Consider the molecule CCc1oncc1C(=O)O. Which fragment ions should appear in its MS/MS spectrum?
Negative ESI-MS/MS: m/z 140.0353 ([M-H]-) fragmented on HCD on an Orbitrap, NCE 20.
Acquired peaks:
140.0349	2	C6H6NO3-
96.0450	100	C5H6NO-
81.0215	2	C4H3NO-
78.0344	8	C5H4N-
67.0059	3	C3HNO-
65.9980	14	C3NO-
55.0185	10
41.0029	9
40.0188	37	C2H2N-
